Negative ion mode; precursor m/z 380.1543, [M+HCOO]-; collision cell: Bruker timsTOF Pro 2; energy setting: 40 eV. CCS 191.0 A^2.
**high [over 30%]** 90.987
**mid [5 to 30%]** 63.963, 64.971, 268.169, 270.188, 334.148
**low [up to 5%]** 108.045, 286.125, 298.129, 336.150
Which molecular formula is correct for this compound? C18H25NO3S
Predicted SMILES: C1CC(C(=O)NCC2(c3cccc(C)c3)CCCC2)CS1(=O)=O
